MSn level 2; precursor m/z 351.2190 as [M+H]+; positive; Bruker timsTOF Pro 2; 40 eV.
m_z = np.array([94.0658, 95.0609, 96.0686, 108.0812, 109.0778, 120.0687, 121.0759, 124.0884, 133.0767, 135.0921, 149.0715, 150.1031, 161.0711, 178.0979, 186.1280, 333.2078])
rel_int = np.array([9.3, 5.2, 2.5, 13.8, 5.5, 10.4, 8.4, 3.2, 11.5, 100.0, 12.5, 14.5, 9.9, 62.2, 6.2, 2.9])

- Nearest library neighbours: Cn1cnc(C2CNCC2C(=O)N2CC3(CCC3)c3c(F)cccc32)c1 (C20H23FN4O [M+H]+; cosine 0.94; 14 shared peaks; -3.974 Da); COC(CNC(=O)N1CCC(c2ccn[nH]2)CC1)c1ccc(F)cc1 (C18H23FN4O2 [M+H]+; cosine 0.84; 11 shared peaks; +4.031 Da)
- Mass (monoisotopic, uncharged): 350.2107
- Formula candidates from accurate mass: C13H28ClFN8 (+2.2 ppm), C21H26N4O (+3.0 ppm), C13H30N6O3S (+4.9 ppm), C14H31N4O4P (+9.8 ppm); 27 CHNOPSFCl formulas within 10 ppm
- What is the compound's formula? C21H26N4O
- Write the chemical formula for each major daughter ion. 178.0979 C9H12N3O+; 161.0711 C9H9N2O+; 150.1031 C8H12N3+; 149.0715 C8H9N2O+; 135.0921 C8H11N2+; 133.0767 C8H9N2+; 120.0687 C7H8N2+; 108.0812 C7H10N+
- Which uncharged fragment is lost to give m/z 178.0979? C12H15N
- Functional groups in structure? amide; secondary amine; benzene ring; pyrrolidine; imidazole
- Report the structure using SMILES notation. Cn1cnc(C2CNCC2C(=O)N2CC3(CCCC3)c3ccccc32)c1
